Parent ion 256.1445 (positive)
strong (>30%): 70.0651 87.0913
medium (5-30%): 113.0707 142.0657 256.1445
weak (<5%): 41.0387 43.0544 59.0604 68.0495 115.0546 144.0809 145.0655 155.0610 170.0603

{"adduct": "[M+H]+", "candidate_formulas": "C15H17N3O (+0.2 ppm), C7H19ClFN7 (-0.9 ppm), C12H18FN3O2 (-4.2 ppm); 4 CHNOPSFCl formulas within 5 ppm", "formula": "C15H17N3O", "fragments": "144.0809 C10H10N+; 142.0657 C10H8N+; 113.0707 C5H9N2O+; 87.0913 C4H11N2+; 70.0651 C4H8N+", "rdbe": "9", "groups": "secondary amine; urea; benzene ring; pyrrolidine", "smiles": "O=C(Nc1cccc2ccccc12)NC1CCNC1", "instrument": "Orbitrap ID-X", "collision_energy": "NCE 20/30/60 merged"}
